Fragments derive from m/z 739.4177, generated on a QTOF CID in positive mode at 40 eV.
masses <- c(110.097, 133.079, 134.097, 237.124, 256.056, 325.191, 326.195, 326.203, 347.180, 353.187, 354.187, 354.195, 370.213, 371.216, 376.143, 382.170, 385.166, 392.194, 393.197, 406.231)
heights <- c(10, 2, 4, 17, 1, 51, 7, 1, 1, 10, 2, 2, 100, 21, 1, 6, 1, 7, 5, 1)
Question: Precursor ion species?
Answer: [2M+H]+
Question: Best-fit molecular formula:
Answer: C21H27N3O3
Question: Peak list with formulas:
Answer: 370.213 C21H28N3O3+; 353.187 C21H25N2O3+; 325.191 C20H25N2O2+; 237.124 C12H17N2O3+; 134.097 C9H12N+; 110.097 C7H12N+
Question: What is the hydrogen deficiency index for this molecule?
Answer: 10
Question: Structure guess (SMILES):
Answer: O=C(N)C1C2CCCC2CN1C(=O)C1CC(=O)N(c2cccc(C)c2C)C1
